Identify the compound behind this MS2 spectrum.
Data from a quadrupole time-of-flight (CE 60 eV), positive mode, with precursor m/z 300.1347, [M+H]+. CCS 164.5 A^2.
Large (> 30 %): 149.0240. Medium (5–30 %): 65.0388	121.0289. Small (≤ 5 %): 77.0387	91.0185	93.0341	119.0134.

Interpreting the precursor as [M+H]+ gives M = 300.1347 - 1.0073, i.e. 299.1274 Da.
32 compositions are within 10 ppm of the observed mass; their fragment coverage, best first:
C9H17N9OS -0.8 ppm, 100%
C16H17N3O3 +1.4 ppm, 100%
C13H18FN3O4 -2.4 ppm, 100%
C14H22NO4P -4.1 ppm, 100%
C11H18ClN7O +4.3 ppm, 100%
Rather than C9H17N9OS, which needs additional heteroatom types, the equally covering C16H17N3O3 is selected (+1.4 ppm, RDBE 10).
Product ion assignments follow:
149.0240 C8H5O3+, loss of C8H13N3
121.0289 C7H5O2+, loss of C9H13N3O
93.0341 C6H5O+, loss of C10H13N3O2
65.0388 C5H5+, loss of C11H13N3O3
The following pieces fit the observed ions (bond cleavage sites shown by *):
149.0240 *C(=O)c1cccc2c1OCO2
121.0289 *c1cccc2c1OCO2
We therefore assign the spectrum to O=C(c1cccc2c1OCO2)N1CCCC(n2cccn2)C1, a compound of formula C16H17N3O3.
